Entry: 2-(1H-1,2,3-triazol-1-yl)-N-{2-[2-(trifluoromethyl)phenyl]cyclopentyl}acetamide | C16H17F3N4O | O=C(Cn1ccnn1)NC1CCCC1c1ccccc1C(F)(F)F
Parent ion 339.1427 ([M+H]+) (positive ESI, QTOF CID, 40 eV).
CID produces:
84.081 19 C5H10N+
147.061 15
153.071 29
159.042 100 C8H6F3+
170.097 16
173.077 40
177.051 10 C11H7F2+
185.058 16 C10H8F3+
190.103 50
213.089 39 C12H12F3+
222.109 10 C13H14F2N+
223.121 9
CCS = 177.1
